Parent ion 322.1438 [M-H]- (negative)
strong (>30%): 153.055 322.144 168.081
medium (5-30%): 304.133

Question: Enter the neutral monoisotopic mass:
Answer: 323.1521
Question: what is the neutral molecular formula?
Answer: C20H21NO3
Question: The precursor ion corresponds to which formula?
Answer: C20H20NO3-
Question: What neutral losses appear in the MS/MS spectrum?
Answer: H2O (water) to 304.133
Question: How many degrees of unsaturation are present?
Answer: 11
Question: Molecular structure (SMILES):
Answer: O=C(O)C1CCCCC1C(=O)Nc1ccccc1-c1ccccc1
Question: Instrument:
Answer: Orbitrap ID-X
Question: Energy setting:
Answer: 20% (normalized)
